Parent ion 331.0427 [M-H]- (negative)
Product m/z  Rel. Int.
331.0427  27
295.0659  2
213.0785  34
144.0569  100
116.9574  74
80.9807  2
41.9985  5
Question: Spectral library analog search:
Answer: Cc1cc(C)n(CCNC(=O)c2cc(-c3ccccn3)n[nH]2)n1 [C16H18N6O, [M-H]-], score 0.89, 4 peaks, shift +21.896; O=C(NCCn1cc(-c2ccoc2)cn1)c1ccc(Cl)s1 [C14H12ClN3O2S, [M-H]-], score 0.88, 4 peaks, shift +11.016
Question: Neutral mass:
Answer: 332.0499
Question: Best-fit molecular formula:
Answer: C15H13ClN4OS
Question: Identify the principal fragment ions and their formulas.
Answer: 213.0785 C11H9N4O-, 144.0569 C8H6N3-, 116.9574 C4H2ClS-, 41.9985 CNO-
Question: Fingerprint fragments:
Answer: 41.9985 = cyanate
Question: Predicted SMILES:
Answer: O=C(NCCn1ccc(-c2ccncc2)n1)c1ccc(Cl)s1
Question: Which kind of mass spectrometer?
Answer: Orbitrap ID-X
Question: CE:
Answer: NCE 20%
